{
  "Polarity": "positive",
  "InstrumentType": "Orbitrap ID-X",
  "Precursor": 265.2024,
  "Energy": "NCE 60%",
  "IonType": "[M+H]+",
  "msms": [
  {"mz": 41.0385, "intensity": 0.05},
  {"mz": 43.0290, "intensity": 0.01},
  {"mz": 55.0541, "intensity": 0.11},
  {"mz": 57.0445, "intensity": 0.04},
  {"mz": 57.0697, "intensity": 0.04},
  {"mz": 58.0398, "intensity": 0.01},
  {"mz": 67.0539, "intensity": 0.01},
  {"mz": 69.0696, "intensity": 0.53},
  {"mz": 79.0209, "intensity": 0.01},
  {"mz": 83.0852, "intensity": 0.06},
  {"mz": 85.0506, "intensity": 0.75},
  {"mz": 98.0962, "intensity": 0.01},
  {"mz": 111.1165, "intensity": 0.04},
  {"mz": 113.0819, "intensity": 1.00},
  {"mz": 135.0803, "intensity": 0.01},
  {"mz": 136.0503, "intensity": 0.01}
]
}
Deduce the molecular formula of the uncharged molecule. C14H24N4O
Putative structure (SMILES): CCn1cnnc1NC(=O)CC1CCCCC1(C)C
